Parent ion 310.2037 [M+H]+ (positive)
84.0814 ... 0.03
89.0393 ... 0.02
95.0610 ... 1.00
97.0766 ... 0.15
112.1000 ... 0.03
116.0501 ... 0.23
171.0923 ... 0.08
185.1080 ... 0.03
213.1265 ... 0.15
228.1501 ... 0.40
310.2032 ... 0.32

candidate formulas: C18H23N5 (+3.5 ppm), C13H29FN3O2P (-5.6 ppm), C14H29ClFN3O (-6.1 ppm), C17H27NO4 (+7.8 ppm); 14 CHNOPSFCl formulas within 10 ppm
formula: C18H23N5
fragments: 228.1501 C14H18N3+, 116.0501 C8H6N+, 95.0610 C5H7N2+
smiles: CC1CN(Cc2ccc(C#N)cc2)CCN1Cc1nccn1C
instrument: Bruker timsTOF Pro 2
collision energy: stepped 20/40/60 eV
ccs: 180.2
